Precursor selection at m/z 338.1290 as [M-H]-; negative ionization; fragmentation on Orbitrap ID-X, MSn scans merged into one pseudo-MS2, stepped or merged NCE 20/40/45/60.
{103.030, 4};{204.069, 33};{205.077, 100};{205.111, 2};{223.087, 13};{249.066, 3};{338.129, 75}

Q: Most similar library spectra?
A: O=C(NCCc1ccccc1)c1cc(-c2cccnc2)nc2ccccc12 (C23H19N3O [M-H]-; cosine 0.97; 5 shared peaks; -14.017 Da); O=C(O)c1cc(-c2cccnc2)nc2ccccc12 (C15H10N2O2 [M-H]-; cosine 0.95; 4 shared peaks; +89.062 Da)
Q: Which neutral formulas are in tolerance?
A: C8H20F3N5O6 (-0.9 ppm), C22H17N3O (-2.6 ppm), C14H19ClFN7 (-3.5 ppm); 23 CHNOPSFCl formulas within 5 ppm
Q: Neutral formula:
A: C22H17N3O
Q: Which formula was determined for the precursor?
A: C22H16N3O-
Q: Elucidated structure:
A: Cc1cccc(NC(=O)c2cc(-c3ccncc3)nc3ccccc23)c1
